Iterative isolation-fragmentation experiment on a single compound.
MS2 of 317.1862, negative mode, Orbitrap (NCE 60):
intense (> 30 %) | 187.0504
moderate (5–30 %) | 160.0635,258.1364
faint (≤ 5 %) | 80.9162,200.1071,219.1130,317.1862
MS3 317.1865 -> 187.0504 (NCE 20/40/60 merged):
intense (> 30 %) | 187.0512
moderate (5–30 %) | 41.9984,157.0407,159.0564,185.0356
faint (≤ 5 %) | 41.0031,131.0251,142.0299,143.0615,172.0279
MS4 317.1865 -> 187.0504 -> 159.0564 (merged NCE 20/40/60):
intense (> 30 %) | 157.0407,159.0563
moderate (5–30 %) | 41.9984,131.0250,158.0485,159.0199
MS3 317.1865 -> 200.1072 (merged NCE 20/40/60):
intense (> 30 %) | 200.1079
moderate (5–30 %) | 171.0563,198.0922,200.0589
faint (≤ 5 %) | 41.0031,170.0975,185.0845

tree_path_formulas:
C18H25N2O3- -(C8H18O)-> C10H7N2O2- -(CO)-> C9H7N2O-
C18H25N2O3- -(C5H11NO2)-> C13H14NO-
1. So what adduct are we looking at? [M-H]-
2. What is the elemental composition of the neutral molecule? C18H26N2O3
3. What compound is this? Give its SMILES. COCCN1C(=O)CCc2cc(NC(=O)CC(C)(C)C)ccc21
4. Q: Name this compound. N-[1-(2-METHOXYETHYL)-2-OXO-1,2,3,4-TETRAHYDROQUINOLIN-6-YL]-3,3-DIMETHYLBUTANAMIDE
